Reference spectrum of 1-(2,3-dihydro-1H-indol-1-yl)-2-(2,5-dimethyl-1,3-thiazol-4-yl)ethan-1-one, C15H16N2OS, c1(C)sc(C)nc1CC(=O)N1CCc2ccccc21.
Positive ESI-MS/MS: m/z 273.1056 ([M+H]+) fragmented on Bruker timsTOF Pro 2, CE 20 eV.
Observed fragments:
- tall (> 30 %): 126.0382, 154.0331, 273.1067
- medium (5–30 %): 120.0819
- short (≤ 5 %): 85.0118, 146.0611
CCS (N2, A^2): 164.0
